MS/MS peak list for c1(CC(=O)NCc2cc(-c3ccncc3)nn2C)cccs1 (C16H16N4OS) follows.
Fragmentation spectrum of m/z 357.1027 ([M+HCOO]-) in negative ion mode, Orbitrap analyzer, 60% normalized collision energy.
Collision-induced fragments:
less abundant, 5-30%: 158.0715, 96.0032, 54.0343 [C3H4N-] | abundant, above 30% of base peak: 97.0111 [C5H5S-], 44.9976
